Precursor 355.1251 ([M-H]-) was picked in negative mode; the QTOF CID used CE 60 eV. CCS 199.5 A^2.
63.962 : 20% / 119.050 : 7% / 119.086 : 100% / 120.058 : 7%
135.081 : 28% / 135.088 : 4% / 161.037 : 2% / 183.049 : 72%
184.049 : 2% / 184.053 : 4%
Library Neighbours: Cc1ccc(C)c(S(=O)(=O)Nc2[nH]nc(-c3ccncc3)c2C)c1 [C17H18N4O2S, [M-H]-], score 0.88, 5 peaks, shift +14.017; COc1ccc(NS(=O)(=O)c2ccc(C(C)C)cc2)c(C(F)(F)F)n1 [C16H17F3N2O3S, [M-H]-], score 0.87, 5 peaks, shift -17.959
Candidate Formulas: C13H15F3N8O (+0.8 ppm), C14H23ClF2N2O4 (+2.6 ppm), C18H20N4O2S (+4.7 ppm), C14H25FO7S (+5.3 ppm); 84 CHNOPSFCl formulas within 10 ppm
Formula: C18H20N4O2S
Fragments: 183.049 C9H11O2S-; 119.086 C9H11-; 63.962 O2S-
Groups: sulfonamide, benzene ring
Smiles: CC(C)c1cccc(S(=O)(=O)Nc2cn(Cc3ccccc3)nn2)c1
